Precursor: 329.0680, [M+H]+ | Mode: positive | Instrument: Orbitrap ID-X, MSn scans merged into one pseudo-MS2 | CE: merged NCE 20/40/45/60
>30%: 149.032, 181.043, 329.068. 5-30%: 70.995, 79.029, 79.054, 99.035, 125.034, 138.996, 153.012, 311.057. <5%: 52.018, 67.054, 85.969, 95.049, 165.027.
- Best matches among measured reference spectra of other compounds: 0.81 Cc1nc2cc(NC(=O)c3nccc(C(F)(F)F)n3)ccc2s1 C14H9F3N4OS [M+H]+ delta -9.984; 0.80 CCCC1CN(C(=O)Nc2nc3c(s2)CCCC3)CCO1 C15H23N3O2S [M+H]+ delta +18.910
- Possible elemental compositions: C13H11F3N4OS (+0.5 ppm), C14H16O7S (-2.9 ppm), C18H8N4O3 (+3.3 ppm), C10H18ClF4O3P (-3.3 ppm); 47 CHNOPSFCl formulas within 5 ppm
- Proposed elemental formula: C13H11F3N4OS
- Exercise: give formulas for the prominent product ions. 311.057 C13H10F3N4S+; 181.043 C8H9N2OS+; 153.012 C6H5N2OS+; 149.032 C5H4F3N2+; 138.996 C5H3N2OS+
- Losses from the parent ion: H2O (water) to 311.057
- Annotated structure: O=C(Nc1nc2c(s1)CCCC2)c1nccc(C(F)(F)F)n1
- Which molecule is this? N-(4,5,6,7-tetrahydro-1,3-benzothiazol-2-yl)-4-(trifluoromethyl)pyrimidine-2-carboxamide
